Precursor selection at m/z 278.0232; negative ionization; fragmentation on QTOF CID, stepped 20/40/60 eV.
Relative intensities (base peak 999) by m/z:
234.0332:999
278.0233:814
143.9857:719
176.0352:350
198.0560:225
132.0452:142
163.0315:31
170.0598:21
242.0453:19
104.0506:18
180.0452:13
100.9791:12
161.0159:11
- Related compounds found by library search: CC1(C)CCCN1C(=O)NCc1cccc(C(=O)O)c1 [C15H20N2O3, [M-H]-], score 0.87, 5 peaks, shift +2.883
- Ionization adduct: [M-H]-
- Based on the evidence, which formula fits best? C13H10ClNO4
- Any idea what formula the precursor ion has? C13H9ClNO4-
- Key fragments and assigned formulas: 234.0332 C12H9ClNO2-, 198.0560 C12H8NO2-, 176.0352 C9H6NO3-, 143.9857 C5H3ClNO2-, 132.0452 C8H6NO-
- Rings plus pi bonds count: 9
- Please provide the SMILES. O=C(O)c1cccc(CNC(=O)c2ccc(Cl)o2)c1
